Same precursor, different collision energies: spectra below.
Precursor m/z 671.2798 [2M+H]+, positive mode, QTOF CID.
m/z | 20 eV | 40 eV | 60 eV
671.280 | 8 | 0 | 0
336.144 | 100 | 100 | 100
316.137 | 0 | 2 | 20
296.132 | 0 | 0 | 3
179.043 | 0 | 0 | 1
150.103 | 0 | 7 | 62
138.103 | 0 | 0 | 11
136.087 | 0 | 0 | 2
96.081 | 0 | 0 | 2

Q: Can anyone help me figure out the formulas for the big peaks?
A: 336.144 C16H17F3N5+; 316.137 C16H16F2N5+; 150.103 C8H12N3+; 138.103 C7H12N3+
Q: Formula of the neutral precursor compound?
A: C16H16F3N5
Q: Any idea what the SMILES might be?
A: c1cc(C(F)(F)F)c(C#N)cc1NCc1nnc2n1CCCCC2
